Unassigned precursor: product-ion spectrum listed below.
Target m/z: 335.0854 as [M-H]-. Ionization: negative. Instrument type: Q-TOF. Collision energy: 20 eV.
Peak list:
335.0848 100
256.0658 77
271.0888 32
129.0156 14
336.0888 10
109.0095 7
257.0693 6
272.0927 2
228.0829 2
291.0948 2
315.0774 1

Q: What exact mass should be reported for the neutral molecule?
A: 336.0922
Q: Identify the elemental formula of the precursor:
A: C16H13F2N2O4-
Q: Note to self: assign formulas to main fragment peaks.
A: 271.0888 C15H12FN2O2-; 256.0658 C14H9FN2O2-; 129.0156 C6H3F2O-; 109.0095 C6H2FO-
Q: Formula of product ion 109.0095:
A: C6H2FO-
Q: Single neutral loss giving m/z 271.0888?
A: CHFO2
Q: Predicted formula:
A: C16H14F2N2O4
Q: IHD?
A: 10
Q: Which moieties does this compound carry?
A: amide; phenol; methoxy; carbamate; benzene ring; aryl fluoride
Q: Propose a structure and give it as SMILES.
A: COC(=O)N(C)c1ccc(NC(=O)c2c(F)ccc(O)c2F)cc1
